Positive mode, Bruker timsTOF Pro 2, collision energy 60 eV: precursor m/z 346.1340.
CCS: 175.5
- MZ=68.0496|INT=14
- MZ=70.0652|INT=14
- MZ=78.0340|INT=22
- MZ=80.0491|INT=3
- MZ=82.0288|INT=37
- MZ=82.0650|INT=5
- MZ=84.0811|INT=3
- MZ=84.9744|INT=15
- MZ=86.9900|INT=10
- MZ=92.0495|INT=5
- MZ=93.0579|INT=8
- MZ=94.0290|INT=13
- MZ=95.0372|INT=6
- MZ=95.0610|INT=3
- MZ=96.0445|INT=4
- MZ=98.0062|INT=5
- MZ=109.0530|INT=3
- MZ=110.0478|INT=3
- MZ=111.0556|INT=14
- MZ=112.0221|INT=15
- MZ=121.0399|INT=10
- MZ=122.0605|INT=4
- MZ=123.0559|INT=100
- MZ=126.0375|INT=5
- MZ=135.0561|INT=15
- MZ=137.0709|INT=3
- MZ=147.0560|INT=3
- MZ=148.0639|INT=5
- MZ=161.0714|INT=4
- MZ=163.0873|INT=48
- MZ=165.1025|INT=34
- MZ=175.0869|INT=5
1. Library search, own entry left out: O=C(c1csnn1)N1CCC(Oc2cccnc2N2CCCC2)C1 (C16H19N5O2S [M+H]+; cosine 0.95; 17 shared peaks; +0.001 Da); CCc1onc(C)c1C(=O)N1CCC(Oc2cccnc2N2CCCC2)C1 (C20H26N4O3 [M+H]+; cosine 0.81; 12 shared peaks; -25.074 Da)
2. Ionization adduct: [M+H]+
3. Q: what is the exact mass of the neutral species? 345.1259
4. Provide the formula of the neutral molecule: C16H19N5O2S
5. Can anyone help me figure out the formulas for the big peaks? 165.1025 C9H13N2O+, 163.0873 C9H11N2O+, 135.0561 C7H7N2O+, 123.0559 C6H7N2O+, 82.0288 C4H4NO+, 78.0340 C5H4N+, 70.0652 C4H8N+, 68.0496 C4H6N+
6. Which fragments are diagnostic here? 70.0652 = pyrrolinium (proline/pyrrolidine immonium)
7. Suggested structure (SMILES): O=C(c1cnns1)N1CCC(Oc2cccnc2N2CCCC2)C1
8. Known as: 2-(pyrrolidin-1-yl)-3-{[1-(1,2,3-thiadiazole-5-carbonyl)pyrrolidin-3-yl]oxy}pyridine
